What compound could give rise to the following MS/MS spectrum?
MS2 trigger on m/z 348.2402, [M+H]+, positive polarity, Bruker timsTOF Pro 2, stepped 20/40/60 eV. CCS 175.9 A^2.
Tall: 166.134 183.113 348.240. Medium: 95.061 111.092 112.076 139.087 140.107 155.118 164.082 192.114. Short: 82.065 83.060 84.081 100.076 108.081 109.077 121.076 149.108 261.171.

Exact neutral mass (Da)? 347.2321. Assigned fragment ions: 183.113 C9H15N2O2+; 166.134 C9H16N3+; 140.107 C8H14NO+. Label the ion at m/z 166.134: C9H16N3+. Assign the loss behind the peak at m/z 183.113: C9H15N3. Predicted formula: C18H29N5O2. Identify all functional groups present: tertiary amine; urea; piperidine; morpholine; imidazole. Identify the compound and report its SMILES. Cn1cncc1C1CCN(C(=O)NCC2(N3CCOCC3)CC2)CC1. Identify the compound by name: 4-(1-methyl-1H-imidazol-5-yl)-N-{[1-(morpholin-4-yl)cyclopropyl]methyl}piperidine-1-carboxamide.
